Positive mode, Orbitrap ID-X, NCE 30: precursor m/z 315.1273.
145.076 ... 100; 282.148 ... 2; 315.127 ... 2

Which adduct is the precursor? [M+H]+
Molecule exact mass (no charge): 314.1201
Molecular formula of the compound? C16H18N4OS
Note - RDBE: 10
Class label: Organoheterocyclic compounds > Benzimidazoles
Structure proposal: CCCc1cc(=O)nc(SCc2nc3ccccc3n2C)[nH]1
